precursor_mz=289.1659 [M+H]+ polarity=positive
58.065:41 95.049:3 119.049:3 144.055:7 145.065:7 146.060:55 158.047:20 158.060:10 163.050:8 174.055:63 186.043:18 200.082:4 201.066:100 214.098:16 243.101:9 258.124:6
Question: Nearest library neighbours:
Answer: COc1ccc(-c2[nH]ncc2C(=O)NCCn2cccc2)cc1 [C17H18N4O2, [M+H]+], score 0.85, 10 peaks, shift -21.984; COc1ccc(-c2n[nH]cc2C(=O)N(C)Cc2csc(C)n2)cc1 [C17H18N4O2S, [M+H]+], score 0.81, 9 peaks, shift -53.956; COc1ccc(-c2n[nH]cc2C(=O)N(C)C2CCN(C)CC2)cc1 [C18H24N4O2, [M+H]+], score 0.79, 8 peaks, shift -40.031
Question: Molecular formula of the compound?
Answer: C15H20N4O2
Question: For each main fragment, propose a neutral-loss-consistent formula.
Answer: 214.098 C12H12N3O+; 201.066 C11H9N2O2+; 186.043 C10H6N2O2+; 158.047 C9H6N2O+; 58.065 C3H8N+
Question: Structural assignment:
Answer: CNCCN(C)C(=O)c1cn[nH]c1-c1ccc(OC)cc1
Question: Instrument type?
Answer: Orbitrap ID-X
Question: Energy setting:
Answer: NCE 60
